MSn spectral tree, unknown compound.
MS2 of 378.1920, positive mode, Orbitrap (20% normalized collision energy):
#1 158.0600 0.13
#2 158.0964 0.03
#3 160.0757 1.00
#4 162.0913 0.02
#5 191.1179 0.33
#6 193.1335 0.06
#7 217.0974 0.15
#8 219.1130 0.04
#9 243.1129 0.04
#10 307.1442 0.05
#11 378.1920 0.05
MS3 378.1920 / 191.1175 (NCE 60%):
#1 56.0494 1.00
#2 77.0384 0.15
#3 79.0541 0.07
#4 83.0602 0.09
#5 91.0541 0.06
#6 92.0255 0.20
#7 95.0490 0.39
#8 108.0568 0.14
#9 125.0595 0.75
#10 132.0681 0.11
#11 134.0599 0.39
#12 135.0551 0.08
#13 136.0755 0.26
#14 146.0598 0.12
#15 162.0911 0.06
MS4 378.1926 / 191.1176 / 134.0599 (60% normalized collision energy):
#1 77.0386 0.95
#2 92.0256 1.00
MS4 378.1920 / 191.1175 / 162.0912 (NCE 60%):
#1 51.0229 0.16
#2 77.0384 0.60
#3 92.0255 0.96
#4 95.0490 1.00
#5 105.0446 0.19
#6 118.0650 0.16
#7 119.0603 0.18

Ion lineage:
C21H24N5O2+, minus C10H9N3O gives C11H15N2O+, minus C3H7N gives C8H8NO+
C21H24N5O2+, minus C10H9N3O gives C11H15N2O+, minus CH3N gives C10H12NO+
- What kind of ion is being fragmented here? [M+H]+
- Determine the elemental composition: C21H23N5O2
- What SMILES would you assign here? COc1cccc(N2CCN(C(=O)c3cn(-c4ccc(C)cc4)nn3)CC2)c1
